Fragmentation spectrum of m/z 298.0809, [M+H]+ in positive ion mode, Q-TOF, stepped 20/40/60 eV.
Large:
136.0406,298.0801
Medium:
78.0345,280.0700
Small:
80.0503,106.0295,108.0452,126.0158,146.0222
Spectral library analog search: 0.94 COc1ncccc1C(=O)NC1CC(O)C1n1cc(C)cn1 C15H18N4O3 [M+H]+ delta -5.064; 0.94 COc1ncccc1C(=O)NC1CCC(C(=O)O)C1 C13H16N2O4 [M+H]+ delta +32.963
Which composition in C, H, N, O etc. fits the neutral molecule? C13H10F3N3O2
Elemental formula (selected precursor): C13H11F3N3O2+
Main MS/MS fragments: 280.0700 C13H9F3N3O+, 146.0222 C6H3F3N+, 136.0406 C7H6NO2+
Give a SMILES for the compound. COc1ncccc1C(=O)Nc1cc(C(F)(F)F)ccn1
